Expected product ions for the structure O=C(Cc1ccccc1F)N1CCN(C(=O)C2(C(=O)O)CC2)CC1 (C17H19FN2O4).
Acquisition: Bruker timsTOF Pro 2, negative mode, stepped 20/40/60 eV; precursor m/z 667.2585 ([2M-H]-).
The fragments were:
**S [over 30%]** 333.1258 [C17H18FN2O4-],153.1032 [C8H13N2O-],135.0251 [C8H4FO-]
**M [5 to 30%]** 269.1300 [C16H17N2O2-],109.0460 [C7H6F-]
**W [up to 5%]** 110.0632,110.0606 [C6H8NO-],84.0485
